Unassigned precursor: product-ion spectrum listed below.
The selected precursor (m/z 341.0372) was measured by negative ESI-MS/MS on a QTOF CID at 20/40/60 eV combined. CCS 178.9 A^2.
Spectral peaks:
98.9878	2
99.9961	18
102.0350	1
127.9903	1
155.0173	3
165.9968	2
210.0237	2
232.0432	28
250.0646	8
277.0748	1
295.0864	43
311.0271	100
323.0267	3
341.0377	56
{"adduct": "[M-H]-", "neutral_mass": "342.0441", "precursor_ion": "C14H14ClN2O4S-", "fragments": "323.0267 C14H12ClN2O3S-; 311.0271 C13H12ClN2O3S-; 155.0173 C7H7O2S-; 99.9961 C4H3ClN-", "neutral_losses": "H2O (water) to 323.0267; CH2O (formaldehyde) to 311.0271", "formula": "C14H15ClN2O4S", "rdbe": "8", "groups": "amide; alcohol; benzene ring; aryl chloride", "smiles": "O=C(NCc1ccc(S(=O)(=O)CCO)cc1)c1cc(Cl)c[nH]1"}
